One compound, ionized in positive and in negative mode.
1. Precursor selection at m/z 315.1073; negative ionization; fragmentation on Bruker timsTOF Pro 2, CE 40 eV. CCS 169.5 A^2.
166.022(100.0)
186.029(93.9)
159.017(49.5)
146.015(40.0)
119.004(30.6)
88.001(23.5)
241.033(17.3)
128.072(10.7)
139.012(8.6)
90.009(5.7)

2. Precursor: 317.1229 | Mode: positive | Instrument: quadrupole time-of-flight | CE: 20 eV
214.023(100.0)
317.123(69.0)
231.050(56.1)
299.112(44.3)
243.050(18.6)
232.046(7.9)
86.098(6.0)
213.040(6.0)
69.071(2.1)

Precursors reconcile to 316.1146 from 315.1073 as [M-H]-, 316.1156 from 317.1229 as [M+H]+.
1. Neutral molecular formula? C13H15F3N4O2
2. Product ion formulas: from the [M+H]+ precursor, 299.112 C13H14F3N4O+; 243.050 C9H6F3N4O+; 231.050 C8H6F3N4O+; 214.023 C8H3F3N3O+; 86.098 C5H12N+
3. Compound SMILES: c1(C(=O)NC(CO)C(C)C)nc(C(F)(F)F)n2ccncc12
